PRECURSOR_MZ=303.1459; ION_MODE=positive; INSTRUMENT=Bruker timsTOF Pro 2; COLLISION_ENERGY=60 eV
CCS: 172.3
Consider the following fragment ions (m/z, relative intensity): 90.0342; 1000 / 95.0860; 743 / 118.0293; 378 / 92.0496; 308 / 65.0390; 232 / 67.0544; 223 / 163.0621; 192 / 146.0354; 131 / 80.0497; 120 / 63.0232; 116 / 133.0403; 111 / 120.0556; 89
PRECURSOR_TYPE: [M+H]+. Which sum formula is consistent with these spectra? C15H18N4O3. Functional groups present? carboxylic acid; amide; benzene ring. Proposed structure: [nH]1nnc2cc(C(=O)NC3(C)CCCCC3C(=O)O)ccc12.
